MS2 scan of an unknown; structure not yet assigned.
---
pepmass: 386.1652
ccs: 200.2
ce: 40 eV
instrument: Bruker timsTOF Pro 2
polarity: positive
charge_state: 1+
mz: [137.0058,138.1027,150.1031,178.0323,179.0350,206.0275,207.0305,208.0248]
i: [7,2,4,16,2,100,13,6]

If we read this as [M+H]+, the neutral should be 386.1652 - 1.0073 = 385.1579 Da.
Taking C19H23N5O2S from the 88 candidates at 10 ppm (+1.8 ppm error, RDBE 11).
Sub-formulas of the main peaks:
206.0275 C10H8NO2S+, loss of C9H16N4
178.0323 C9H8NOS+, loss of C10H16N4O
150.1031 C8H12N3+, loss of C11H12N2O2S
Cleavage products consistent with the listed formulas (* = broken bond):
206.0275 *C(=O)c1sc(-c2ccc(C)o2)nc1C
178.0323 *c1sc(-c2ccc(C)o2)nc1C
150.1031 *Cc1nnc2n1CCCCC2
The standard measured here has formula C19H23N5O2S and structure Cc1ccc(-c2nc(C)c(C(=O)N(C)Cc3nnc4n3CCCCC4)s2)o1.
